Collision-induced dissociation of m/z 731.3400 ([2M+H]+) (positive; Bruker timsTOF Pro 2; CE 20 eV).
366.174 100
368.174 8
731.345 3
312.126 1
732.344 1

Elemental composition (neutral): C19H27NO4S. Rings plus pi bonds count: 7. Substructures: amide; sulfone; benzene ring; piperidine. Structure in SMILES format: CCc1ccc(C(=O)N2CCC(OCC3CC3)CC2)cc1S(C)(=O)=O.
